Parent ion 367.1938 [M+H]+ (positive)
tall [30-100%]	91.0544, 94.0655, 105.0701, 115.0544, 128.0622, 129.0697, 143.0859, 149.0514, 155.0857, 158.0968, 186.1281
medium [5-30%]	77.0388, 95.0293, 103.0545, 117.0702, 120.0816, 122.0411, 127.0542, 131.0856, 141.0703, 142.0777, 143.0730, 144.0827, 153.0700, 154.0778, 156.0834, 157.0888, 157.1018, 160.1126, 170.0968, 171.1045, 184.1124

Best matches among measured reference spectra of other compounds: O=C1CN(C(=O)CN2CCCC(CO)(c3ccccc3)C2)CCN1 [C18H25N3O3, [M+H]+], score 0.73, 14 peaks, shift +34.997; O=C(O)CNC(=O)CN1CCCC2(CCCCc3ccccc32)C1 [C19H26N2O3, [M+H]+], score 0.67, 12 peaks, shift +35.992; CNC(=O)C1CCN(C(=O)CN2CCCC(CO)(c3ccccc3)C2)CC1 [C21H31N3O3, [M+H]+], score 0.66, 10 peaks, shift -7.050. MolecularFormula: C21H23FN4O. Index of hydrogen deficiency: 12. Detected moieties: primary amine; tertiary amine; benzene ring; piperidine; aryl fluoride. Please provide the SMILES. NCC1(c2ccccc2)CCN(Cc2nc(-c3ccc(F)cc3)no2)CC1. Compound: 1-(1-{[3-(4-fluorophenyl)-1,2,4-oxadiazol-5-yl]methyl}-4-phenylpiperidin-4-yl)methanamine. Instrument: Bruker timsTOF Pro 2. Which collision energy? 60 eV. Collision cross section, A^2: 193.3.
